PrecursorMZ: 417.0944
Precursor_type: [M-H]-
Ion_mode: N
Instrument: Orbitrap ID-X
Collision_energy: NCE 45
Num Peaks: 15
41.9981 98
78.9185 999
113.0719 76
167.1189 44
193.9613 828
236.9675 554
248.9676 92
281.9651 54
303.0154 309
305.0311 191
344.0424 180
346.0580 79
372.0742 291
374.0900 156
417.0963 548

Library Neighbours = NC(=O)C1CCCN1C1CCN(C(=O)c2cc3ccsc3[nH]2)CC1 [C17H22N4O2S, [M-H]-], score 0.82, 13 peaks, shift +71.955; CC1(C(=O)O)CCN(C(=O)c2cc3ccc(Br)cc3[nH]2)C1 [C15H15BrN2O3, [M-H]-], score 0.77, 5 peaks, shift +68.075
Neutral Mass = 418.1004
Formula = C19H23BrN4O2
Fragments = 372.0742 C18H19BrN3O-, 303.0154 C14H12BrN2O-, 236.9675 C9H6BrN2O-, 193.9613 C8H5BrN-, 78.9185 Br-
Neutral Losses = CH3NO (formamide (or NH3 + CO)) to 372.0742
Diagnostic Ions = 78.9185 = bromide, 41.9981 = cyanate
Smiles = N1(C2CCN(C(=O)c3cc4c(Br)cccc4[nH]3)CC2)CCCC1C(N)=O
